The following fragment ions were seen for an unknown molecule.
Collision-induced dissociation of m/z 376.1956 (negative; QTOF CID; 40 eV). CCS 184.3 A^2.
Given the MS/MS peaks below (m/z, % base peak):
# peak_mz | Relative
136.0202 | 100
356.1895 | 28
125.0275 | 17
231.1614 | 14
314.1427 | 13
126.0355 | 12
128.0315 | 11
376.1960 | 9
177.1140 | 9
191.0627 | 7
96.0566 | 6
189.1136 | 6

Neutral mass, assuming [M-H]-: 376.1956 + 1.0073 = 377.2029 Da.
Filtering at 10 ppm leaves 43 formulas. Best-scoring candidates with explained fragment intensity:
C19H25F2N5O +0.4 ppm, 100%
C22H24FN5 +3.5 ppm, 95%
C14H28FN7O2S +5.2 ppm, 91%
C21H28FNO4 +7.0 ppm, 92%
Unlike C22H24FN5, C19H25F2N5O can explain m/z 128.0315, namely as C6H4F2N-.
Final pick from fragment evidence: C19H25F2N5O, at +0.4 ppm, RDBE 9.
Interpreting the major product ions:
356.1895 C19H23FN5O-, loss of hydrogen fluoride (FH)
314.1427 C16H17FN5O-, loss of C3H7F
231.1614 C13H19N4-, loss of C6H5F2NO
136.0202 C7H3FNO-, loss of C12H21FN4
128.0315 C6H4F2N-, loss of C13H20N4O
Product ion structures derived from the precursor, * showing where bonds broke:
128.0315 *Nc1cc(F)ccc1F
Structure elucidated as CC(C(=O)Nc1cc(F)ccc1F)N1CCCC(c2nncn2C(C)C)C1; its formula is C19H25F2N5O.
